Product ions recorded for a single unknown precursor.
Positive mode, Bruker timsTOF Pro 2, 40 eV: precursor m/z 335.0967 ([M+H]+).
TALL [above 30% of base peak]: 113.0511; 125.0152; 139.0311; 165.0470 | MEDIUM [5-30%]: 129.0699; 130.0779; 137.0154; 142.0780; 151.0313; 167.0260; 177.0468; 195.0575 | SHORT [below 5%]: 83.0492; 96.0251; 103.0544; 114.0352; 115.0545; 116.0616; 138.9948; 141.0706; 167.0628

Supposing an [M+H]+ ion, M works out to 335.0967 - 1.0073 = 334.0894 Da.
Mass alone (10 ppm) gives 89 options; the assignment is C17H16ClFN2O2, error +3.0 ppm, RDBE 10.
Product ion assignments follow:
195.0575 C11H12ClO+, loss of C6H5FN2O
177.0468 C11H10Cl+, loss of C6H7FN2O2
165.0470 C10H10Cl+, loss of C7H7FN2O2
151.0313 C9H8Cl+, loss of C8H9FN2O2
139.0311 C8H8Cl+, loss of C9H9FN2O2
137.0154 C8H6Cl+, loss of C9H11FN2O2
130.0779 C10H10+, loss of C7H7ClFN2O2
125.0152 C7H6Cl+, loss of C10H11FN2O2; chlorobenzyl
113.0511 C5H6FN2+, loss of C12H11ClO2
Assign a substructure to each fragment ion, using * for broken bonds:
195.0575 *C1(c2ccc(Cl)cc2)CCOCC1
113.0511 *Nc1ccncc1F
Confirmed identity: 4-(4-chlorophenyl)-N-(3-fluoropyridin-4-yl)oxane-4-carboxamide, C17H16ClFN2O2, O=C(Nc1ccncc1F)C1(c2ccc(Cl)cc2)CCOCC1
